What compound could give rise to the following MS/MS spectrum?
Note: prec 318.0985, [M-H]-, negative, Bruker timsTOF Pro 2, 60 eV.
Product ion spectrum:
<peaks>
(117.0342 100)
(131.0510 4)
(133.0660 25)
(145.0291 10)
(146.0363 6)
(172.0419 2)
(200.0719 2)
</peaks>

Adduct [M-H]- -> M = 318.0985 + 1.0073 = 319.1058 Da
Formula: C16H17NO6, +0.6 ppm, RDBE 9 (one of 54 candidates at 10 ppm).
Reading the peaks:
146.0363 C9H6O2-, loss of C7H10NO4
145.0291 C9H5O2-, loss of C7H11NO4
133.0660 C9H9O-, loss of C7H7NO5
131.0510 C9H7O-, loss of C7H9NO5
117.0342 C8H5O-, loss of C8H11NO5
Conclusion: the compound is COc1cccc2c(C)c(C(=O)N3CCOCC3C(=O)O)oc12, formula C16H17NO6.
